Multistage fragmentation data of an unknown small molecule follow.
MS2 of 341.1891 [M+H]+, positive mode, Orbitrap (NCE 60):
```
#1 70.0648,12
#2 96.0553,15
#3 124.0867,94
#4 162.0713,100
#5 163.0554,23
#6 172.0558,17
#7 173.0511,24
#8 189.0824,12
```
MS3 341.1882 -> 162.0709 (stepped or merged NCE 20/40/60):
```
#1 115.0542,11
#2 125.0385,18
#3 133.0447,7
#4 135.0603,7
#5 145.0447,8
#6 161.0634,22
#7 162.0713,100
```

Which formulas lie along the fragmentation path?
C18H22FN6+ -(C8H13N5)-> C10H9FN+
formula: C18H21FN6
smiles: CCn1nc(C)c(CN2CCc3[nH]cnc3C2c2ccc(F)cc2)n1
